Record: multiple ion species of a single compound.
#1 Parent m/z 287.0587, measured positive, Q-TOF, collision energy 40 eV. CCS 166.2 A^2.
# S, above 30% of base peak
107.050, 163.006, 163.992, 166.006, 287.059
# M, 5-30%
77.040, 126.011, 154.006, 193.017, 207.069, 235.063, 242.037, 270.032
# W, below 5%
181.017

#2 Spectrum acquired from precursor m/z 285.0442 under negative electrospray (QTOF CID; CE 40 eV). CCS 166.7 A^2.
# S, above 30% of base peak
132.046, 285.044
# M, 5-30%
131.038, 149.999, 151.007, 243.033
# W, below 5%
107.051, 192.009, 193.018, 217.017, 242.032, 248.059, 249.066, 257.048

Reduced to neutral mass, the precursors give 286.0514 from 287.0587 as [M+H]+, 286.0515 from 285.0442 as [M-H]-.
- Best-fit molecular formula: C15H11ClN2O2
- Annotated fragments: from the [M-H]- precursor, 249.066 C15H9N2O2-, 193.018 C9H6ClN2O-, 151.007 C7H4ClN2-, 149.999 C7H3ClN2-
- Structure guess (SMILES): O=c1[nH]c(Cc2cccc(O)c2)nc2ccc(Cl)cc12
